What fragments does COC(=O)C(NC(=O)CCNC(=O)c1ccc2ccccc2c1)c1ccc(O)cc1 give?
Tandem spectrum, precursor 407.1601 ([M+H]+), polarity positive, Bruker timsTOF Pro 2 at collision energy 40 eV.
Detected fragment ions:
strong (>30%): 155.0496
medium (5-30%): 127.0544 137.0601
weak (<5%): 122.0602 165.0548 226.0871
CCS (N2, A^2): 207.4
